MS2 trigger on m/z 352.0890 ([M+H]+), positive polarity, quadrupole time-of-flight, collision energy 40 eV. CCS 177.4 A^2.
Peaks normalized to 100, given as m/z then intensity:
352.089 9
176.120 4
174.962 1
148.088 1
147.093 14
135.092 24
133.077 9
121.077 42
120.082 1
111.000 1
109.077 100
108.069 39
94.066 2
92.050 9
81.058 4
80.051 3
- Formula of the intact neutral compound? C16H18ClN3O2S
- Which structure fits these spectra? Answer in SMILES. C1CN(c2cccc(C)n2)CCN1S(=O)(=O)c1ccc(Cl)cc1
